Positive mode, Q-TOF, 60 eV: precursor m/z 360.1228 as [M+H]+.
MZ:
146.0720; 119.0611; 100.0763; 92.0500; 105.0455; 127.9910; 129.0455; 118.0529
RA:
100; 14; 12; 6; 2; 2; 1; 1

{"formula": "C17H18ClN5O2", "precursor_ion": "C17H19ClN5O2+", "diagnostic_ions": "100.0763 = methylene-morpholinium", "groups": "amide; tertiary amine; benzene ring; morpholine; imidazole; aryl chloride", "smiles": "O=C(Nc1ccc2nc(CN3CCOCC3)[nH]c2c1)c1cc(Cl)c[nH]1"}
